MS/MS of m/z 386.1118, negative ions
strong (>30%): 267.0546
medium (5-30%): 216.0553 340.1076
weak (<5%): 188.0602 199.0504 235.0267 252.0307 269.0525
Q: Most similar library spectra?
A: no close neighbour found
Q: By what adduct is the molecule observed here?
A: [M+HCOO]-
Q: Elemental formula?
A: C15H20ClN3O4
Q: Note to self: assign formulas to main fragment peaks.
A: 340.1076 C15H19ClN3O4-; 267.0546 C12H12ClN2O3-
Q: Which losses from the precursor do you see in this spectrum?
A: CH2O2 (formic acid from the adduct) to 340.1076
Q: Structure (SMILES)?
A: CNC(=O)CC1(O)CCCN(C(=O)c2cnc(OC)c(Cl)c2)C1
Q: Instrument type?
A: Bruker timsTOF Pro 2
Q: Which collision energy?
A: 20/40/60 eV combined
Q: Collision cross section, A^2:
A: 186.8
